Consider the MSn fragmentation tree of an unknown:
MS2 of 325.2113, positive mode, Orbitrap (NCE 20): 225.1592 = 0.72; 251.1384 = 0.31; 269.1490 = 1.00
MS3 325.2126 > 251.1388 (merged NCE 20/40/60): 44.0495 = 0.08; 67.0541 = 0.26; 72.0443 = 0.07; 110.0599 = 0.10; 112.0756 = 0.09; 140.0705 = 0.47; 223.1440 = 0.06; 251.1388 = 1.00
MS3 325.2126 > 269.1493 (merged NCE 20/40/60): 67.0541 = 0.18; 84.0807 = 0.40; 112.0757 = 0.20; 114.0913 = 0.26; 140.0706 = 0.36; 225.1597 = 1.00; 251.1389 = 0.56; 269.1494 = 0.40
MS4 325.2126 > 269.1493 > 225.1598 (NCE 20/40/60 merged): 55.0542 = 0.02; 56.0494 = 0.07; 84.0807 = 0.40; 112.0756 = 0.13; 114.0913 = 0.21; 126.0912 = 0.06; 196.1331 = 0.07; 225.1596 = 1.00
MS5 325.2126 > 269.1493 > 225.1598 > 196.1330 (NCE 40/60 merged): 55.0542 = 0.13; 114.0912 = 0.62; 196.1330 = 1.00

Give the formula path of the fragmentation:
C17H29N2O4+ -(C4H10O)-> C13H19N2O3+
C17H29N2O4+ -(C4H8)-> C13H21N2O4+ -(CO2)-> C12H21N2O2+ -(CH3N)-> C11H18NO2+
Question: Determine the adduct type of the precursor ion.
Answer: [M+H]+
Question: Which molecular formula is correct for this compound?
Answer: C17H28N2O4
Question: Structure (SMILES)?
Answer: CC(C)(C)OC(=O)N1CCCC(C(=O)N2CC3COCC3C2)C1
